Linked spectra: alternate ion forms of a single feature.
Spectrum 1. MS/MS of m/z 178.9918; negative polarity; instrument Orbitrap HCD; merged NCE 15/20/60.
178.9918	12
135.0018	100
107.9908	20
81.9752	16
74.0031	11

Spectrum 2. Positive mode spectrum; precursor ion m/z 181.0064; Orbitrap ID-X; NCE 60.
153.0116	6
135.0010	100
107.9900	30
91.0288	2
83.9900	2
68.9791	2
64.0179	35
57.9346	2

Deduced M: 179.9991 from 178.9918 as [M-H]-; 179.9991 from 181.0064 as [M+H]+.
formula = C7H4N2O2S
fragments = from the [M-H]- precursor, 135.0018 C6H3N2S-
smiles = O=C(O)c1ncnc2sccc12
name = thieno[2,3-d]pyrimidine-4-carboxylic acid
